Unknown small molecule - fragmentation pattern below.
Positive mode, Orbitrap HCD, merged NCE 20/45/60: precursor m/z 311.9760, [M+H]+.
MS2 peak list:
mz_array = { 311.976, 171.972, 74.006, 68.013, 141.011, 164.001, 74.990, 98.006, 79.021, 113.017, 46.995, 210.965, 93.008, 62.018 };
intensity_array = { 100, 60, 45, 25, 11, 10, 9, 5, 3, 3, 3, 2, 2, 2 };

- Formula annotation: C12H7Cl2N3OS
- Elucidated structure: C(#N)c1c(SC)nc(-c2ccc(Cl)cc2Cl)[nH]c1=O
